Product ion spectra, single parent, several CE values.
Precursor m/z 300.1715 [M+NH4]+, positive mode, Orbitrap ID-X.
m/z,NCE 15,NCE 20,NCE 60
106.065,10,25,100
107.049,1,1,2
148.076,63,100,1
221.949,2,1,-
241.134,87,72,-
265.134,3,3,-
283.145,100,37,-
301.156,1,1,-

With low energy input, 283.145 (C17H19N2O2+) is the prominent product ion; with high energy input, 106.065 (C7H8N+) is.
1. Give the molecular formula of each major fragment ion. 283.145 C17H19N2O2+, 241.134 C15H17N2O+, 148.076 C9H10NO+, 106.065 C7H8N+
2. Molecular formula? C17H18N2O2
3. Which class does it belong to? Benzenoids > Benzene and substituted derivatives > Diphenylmethanes
4. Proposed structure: CC(=O)Nc1ccc(Cc2ccc(NC(C)=O)cc2)cc1
5. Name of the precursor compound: 4',4''-Methylenebis(acetanilide)
